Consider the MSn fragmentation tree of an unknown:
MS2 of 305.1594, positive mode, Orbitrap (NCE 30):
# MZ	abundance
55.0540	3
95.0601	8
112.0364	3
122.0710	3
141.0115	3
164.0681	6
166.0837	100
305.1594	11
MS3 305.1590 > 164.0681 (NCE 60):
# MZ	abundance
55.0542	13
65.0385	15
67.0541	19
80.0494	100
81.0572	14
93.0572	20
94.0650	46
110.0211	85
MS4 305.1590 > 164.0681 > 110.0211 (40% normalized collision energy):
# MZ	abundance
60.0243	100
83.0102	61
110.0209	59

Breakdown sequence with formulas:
C13H20F3N4O+ -(C6H11N3O)-> C7H9F3N+ -(C4H6)-> C3H3F3N+
Adduct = [M+H]+
Formula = C13H19F3N4O
Smiles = CC(C(=O)NC1CCN(CC(F)(F)F)CC1)n1cccn1
